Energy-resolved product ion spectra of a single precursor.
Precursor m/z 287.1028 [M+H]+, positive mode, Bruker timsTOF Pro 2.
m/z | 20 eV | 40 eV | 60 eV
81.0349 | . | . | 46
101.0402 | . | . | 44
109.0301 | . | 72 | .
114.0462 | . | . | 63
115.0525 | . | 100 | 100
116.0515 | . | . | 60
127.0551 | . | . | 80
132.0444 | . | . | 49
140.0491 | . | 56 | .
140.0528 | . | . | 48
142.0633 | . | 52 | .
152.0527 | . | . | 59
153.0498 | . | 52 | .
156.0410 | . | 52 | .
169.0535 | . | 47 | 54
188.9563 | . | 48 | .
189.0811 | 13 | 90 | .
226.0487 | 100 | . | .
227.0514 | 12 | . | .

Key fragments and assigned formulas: 169.0535 C11H7NO+, 132.0444 C8H6NO+, 127.0551 C10H7+, 116.0515 C8H6N+, 109.0301 C6H5O2+, 81.0349 C5H5O+. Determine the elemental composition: C15H14N2O4. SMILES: CON(C)C(=O)c1occc1COc1cccc(C#N)c1.
